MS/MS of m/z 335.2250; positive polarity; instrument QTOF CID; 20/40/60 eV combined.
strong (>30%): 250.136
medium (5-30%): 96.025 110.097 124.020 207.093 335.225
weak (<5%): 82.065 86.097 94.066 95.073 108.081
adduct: [M+H]+
formula: C18H27FN4O
smiles: CN1CCC(CNC(=O)c2ccncc2F)(N2CCCCC2)CC1
name: 3-fluoro-N-({1'-methyl-[1,4'-bipiperidin]-4'-yl}methyl)pyridine-4-carboxamide
